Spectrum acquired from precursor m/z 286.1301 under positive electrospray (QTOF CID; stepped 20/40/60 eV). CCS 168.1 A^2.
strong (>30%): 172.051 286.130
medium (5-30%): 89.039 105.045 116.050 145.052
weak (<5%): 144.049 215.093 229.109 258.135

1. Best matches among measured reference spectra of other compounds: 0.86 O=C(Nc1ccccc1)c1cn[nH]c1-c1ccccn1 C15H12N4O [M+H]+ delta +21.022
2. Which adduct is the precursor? [M+H]+
3. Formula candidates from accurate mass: C14H15N5O2 (+0.9 ppm), C8H21Cl2N7 (-2.5 ppm), C12H20N3O3P (-4.9 ppm), C7H20FN7S2 (+7.9 ppm); 21 CHNOPSFCl formulas within 10 ppm
4. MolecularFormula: C14H15N5O2
5. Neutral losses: CO (carbon monoxide) to 258.135
6. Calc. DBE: 10
7. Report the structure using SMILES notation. O=C1CN(C(=O)c2cn[nH]c2-c2ccncc2)CCCN1
